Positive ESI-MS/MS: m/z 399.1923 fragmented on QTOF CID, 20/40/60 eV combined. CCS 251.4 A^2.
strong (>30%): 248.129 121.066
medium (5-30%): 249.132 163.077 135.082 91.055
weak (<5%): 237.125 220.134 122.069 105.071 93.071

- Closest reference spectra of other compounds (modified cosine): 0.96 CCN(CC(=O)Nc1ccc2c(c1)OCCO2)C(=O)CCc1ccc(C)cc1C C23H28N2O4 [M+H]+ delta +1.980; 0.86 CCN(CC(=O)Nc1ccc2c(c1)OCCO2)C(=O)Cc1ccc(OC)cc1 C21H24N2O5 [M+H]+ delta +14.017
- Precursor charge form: [M+H]+
- Which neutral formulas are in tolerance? C22H26N2O5 (+2.1 ppm), C12H24F6N6O2 (-3.7 ppm), C17H32FO7P (-4.9 ppm), C13H25F3N8OS (+6.6 ppm), C20H26N6OS (-9.7 ppm); 99 CHNOPSFCl formulas within 10 ppm
- MolecularFormula: C22H26N2O5
- Main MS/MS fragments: 248.129 C14H18NO3+; 135.082 C9H11O+; 121.066 C8H9O+
- Any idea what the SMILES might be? CCN(CC(=O)Nc1ccc2c(c1)OCCO2)C(=O)CCc1ccccc1OC
- Which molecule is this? N-{[(2,3-dihydro-1,4-benzodioxin-6-yl)carbamoyl]methyl}-N-ethyl-3-(2-methoxyphenyl)propanamide
